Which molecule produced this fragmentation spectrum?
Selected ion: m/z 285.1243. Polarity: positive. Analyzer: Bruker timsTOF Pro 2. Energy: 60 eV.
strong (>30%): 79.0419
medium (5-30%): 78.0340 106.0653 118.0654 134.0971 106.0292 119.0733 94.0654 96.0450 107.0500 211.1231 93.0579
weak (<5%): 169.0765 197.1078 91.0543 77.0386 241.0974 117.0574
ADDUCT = [M+H]+
FORMULA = C16H16N2O3
GROUPS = carboxylic acid; amide; benzene ring; pyridine
SMILES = CC(C)(C(=O)O)c1ccc(NC(=O)c2ccncc2)cc1
